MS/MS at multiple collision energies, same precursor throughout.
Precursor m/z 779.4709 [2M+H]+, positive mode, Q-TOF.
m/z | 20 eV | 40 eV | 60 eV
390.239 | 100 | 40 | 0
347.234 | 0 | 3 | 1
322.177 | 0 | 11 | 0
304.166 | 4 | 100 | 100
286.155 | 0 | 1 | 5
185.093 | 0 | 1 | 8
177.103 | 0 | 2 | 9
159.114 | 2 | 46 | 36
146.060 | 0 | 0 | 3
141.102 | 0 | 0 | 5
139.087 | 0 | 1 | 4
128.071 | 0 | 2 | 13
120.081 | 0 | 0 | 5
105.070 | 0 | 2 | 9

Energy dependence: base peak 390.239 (C21H32N3O4+) at low CE -> 304.166 (C16H22N3O3+) at high CE.
Question: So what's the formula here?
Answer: C21H31N3O4
Question: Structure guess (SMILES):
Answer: CNC(=O)CC1CN(C(=O)NCc2cccc(COC3CCCC3)c2)CC1O
